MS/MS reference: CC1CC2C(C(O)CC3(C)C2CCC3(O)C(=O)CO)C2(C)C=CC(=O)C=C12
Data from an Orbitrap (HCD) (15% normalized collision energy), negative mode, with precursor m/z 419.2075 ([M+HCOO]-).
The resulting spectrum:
```
{44.9979, 63}
{341.1743, 21}
{343.1898, 999}
{373.2007, 73}
{419.2059, 278}
```
